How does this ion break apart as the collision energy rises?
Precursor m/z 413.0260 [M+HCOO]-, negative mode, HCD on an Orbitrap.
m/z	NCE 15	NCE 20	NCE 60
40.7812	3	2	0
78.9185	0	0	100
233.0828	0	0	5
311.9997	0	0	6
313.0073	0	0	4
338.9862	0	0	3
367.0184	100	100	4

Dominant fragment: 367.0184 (C17H12BrN4O-) at low energy, 78.9185 (Br-) at high energy.
Q: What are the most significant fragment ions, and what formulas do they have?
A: 367.0184 C17H12BrN4O-; 78.9185 Br-
Q: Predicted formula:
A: C17H13BrN4O
Q: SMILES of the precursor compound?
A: C=CC(=O)Nc1ccc2ncnc(Nc3cccc(Br)c3)c2c1
